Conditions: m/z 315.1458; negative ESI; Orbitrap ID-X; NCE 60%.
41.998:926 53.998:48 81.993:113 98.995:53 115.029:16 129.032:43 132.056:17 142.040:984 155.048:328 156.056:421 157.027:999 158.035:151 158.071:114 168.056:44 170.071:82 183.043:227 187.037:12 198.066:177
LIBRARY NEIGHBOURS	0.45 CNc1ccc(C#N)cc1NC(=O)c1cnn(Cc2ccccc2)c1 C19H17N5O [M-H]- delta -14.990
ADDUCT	[M-H]-
CANDIDATE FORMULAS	C16H20N4O3 (-1.5 ppm), C10H21N8O2P (+1.8 ppm), C8H22ClFN8O2 (-2.4 ppm), C16H23ClF2N2 (+4.1 ppm), C9H25FN6OS2 (+4.9 ppm); 20 CHNOPSFCl formulas within 5 ppm
FORMULA	C16H20N4O3
FRAGMENTS	157.027 C8H3N3O-, 142.040 C8H4N3-, 41.998 CNO-
GROUPS	lactam; aniline nitrogen; nitrile; carbamate; benzene ring
SMILES	CC1Nc2cc(C#N)ccc2NC(=O)C1NC(=O)OC(C)(C)C
